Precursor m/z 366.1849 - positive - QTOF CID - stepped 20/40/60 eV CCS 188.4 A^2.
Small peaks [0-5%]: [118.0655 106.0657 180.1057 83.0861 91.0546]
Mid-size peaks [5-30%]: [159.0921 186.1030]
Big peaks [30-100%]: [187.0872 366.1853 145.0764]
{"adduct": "[M+H]+", "formula": "C18H27N3O3S", "smiles": "Cc1cccc2[nH]c(CCC(=O)NC(CC(C)C)CS(C)(=O)=O)nc12"}
